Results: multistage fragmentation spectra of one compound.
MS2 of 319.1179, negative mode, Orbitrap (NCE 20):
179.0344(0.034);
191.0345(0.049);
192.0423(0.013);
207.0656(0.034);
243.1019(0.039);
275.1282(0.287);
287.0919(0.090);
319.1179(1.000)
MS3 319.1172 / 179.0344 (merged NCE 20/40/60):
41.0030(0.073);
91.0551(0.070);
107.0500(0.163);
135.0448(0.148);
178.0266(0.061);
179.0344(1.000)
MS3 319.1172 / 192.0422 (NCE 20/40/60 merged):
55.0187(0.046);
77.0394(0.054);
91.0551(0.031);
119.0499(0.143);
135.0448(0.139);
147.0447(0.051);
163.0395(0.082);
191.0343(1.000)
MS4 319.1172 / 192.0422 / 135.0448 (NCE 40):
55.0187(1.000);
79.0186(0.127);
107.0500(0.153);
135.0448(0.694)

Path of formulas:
C17H19O6-, minus C8H12O2 gives C9H7O4-
C17H19O6-, minus C7H11O2 gives C10H8O4-, minus C2HO2 gives C8H7O2-
{"adduct": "[M-H]-", "formula": "C17H20O6", "class": "Isobenzofuranones", "np_class": "Polyketides > Cyclic polyketides > Phthalide derivatives", "name": "mycophenolic acid", "smiles": "COc1c(C)c2c(c(O)c1CC=C(C)CCC(=O)O)C(=O)OC2", "reported_from": "Penicillium griseofulvum, Penicillium brevicompactum and others"}
